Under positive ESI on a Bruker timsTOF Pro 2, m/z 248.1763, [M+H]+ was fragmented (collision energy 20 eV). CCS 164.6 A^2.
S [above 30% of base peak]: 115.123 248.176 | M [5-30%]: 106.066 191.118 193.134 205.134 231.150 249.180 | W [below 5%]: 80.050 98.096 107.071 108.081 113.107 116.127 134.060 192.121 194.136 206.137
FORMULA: C14H21N3O
FRAGMENTS: 231.150 C14H19N2O+; 205.134 C12H17N2O+; 193.134 C11H17N2O+; 191.118 C11H15N2O+; 134.060 C8H8NO+; 115.123 C6H15N2+; 113.107 C6H13N2+; 106.066 C7H8N+
SMILES: CC1CN(C(=O)C(C)c2cccnc2)CC(C)N1
